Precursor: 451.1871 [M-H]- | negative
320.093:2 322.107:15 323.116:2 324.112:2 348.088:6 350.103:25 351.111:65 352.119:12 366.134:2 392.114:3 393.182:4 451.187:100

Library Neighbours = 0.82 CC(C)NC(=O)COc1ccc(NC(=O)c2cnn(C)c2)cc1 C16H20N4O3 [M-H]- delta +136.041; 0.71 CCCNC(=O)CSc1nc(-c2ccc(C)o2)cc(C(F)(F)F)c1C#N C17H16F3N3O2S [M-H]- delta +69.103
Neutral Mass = 452.1961
Formula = C26H24N6O2
Groups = amide; aniline nitrogen; benzene ring; pyrazole; pyrimidine
Smiles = CC(C)NC(=O)COc1cccc(-c2nc(Nc3ccc4[nH]ncc4c3)c3ccccc3n2)c1
Instrument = Orbitrap ID-X, MSn scans merged into one pseudo-MS2
Collision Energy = merged NCE 20/40/45/60
